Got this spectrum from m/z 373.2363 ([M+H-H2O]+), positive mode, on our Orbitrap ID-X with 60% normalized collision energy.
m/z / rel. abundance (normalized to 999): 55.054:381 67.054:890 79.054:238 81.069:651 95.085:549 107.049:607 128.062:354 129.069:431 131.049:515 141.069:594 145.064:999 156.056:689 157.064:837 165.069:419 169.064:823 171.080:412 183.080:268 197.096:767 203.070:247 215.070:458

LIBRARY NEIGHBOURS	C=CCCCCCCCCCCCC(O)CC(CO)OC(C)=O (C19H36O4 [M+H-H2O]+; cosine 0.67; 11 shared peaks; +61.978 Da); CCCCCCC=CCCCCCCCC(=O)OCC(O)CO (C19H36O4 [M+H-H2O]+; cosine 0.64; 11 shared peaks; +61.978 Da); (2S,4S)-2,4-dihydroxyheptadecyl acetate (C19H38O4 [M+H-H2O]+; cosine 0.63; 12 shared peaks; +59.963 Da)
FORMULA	C23H34O5
FRAGMENTS	197.096 C14H13O+; 169.064 C12H9O+; 157.064 C11H9O+; 156.056 C11H8O+; 145.064 C10H9O+; 107.049 C7H7O+; 81.069 C6H9+; 67.054 C5H7+
CLASS	Benzenoids > Benzene and substituted derivatives > Phenoxyacetic acid derivatives
SMILES	CCCCCC(O)CCC1C(O)CC2Cc3c(cccc3OCC(=O)O)CC21
NAME	Treprostinil
